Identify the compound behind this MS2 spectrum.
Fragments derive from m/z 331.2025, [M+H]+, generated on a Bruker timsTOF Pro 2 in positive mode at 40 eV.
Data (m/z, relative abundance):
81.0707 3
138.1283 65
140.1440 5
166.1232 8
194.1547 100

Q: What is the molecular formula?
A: C19H26N2O3
Q: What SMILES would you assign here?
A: NC(=O)c1cccc(OCCC(=O)N2CCC3(CCCC3)CC2)c1
